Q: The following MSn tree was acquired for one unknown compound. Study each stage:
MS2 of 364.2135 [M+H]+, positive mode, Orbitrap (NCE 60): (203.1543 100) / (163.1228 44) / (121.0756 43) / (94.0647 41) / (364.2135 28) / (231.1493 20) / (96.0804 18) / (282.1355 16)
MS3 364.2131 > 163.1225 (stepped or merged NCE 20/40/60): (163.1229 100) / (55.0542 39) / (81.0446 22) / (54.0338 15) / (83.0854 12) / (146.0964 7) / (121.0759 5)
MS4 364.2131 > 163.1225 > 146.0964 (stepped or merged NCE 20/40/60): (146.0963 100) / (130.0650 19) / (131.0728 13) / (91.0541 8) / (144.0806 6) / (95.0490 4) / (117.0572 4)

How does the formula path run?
C21H26N5O+ -(C11H11N3O)-> C10H15N2+ -(H3N)-> C10H12N+
formula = C21H25N5O
smiles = O=C(Nc1ccc2[nH]ncc2c1)C1CCn2c(cnc2C2CCCCC2)C1
